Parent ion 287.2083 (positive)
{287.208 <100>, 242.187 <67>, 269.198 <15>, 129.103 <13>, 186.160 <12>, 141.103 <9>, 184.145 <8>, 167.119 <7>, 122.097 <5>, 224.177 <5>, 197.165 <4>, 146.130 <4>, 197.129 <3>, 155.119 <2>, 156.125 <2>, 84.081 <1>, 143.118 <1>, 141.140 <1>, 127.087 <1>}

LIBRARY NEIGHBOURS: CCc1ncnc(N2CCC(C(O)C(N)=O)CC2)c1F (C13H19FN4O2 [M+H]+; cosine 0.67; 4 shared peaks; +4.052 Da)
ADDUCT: [M+H]+
NEUTRAL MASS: 286.2005
FORMULA: C13H26N4O3
NEUTRAL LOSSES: H2O (water) to 269.198, CH3NO (formamide (or NH3 + CO)) to 242.187
RDBE: 3
GROUPS: amide, alcohol, tertiary amine
SMILES: CCC(C(N)=O)N1CCN(C(CC)C(N)=O)CC(O)C1
INSTRUMENT: Bruker timsTOF Pro 2
COLLISION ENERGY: 20 eV
CCS: 161.1
